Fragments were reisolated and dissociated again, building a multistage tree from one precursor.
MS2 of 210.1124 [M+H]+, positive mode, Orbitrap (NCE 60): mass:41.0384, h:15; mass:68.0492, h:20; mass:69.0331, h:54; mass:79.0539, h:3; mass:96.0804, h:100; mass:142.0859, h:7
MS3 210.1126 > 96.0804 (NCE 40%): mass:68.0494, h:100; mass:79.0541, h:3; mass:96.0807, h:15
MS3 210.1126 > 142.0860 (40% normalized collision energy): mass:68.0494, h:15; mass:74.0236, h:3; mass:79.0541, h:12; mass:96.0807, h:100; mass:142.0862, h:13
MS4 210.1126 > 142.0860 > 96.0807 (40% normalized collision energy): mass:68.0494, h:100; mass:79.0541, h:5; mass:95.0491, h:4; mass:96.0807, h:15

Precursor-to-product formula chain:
C11H16NO3+ -(C5H6O3)-> C6H10N+
C11H16NO3+ -(C4H4O)-> C7H12NO2+ -(CH2O2)-> C6H10N+
Question: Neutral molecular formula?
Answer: C11H15NO3
Question: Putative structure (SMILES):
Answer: O=C(O)C1C2CCC(C2)N1C(=O)C1CC1
